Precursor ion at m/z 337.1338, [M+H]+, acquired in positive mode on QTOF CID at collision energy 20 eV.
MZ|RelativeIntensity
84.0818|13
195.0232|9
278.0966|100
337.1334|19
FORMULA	C15H20N4O3S
SMILES	CNC(=O)C1CCCCN1S(=O)(=O)c1ccc2c(c1)ncn2C
NAME	N-methyl-1-[(1-methyl-1H-1,3-benzodiazol-5-yl)sulfonyl]piperidine-2-carboxamide
